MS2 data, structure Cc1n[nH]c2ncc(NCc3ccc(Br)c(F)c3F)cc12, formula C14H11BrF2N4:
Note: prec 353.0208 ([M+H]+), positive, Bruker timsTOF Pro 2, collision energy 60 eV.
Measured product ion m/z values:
121.0641   100
148.0748   79 C7H8N4+
120.0567   49 C6H6N3+
126.0284   33 C7H4F2+
204.9464   32 C7H4BrF2+
107.0489   22
147.0674   15 C7H7N4+
80.0383   15
